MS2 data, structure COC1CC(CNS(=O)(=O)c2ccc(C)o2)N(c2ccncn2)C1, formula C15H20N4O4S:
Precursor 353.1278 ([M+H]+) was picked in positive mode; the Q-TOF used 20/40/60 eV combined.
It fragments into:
TALL (> 30 %) | 353.1285 [C15H21N4O4S+]
MEDIUM (5–30 %) | 108.0561 [C5H6N3+]	120.0561 [C6H6N3+]	121.0635	137.0587	146.0718 [C8H8N3+]	160.0874 [C9H10N3+]	271.0863 [C10H15N4O3S+]
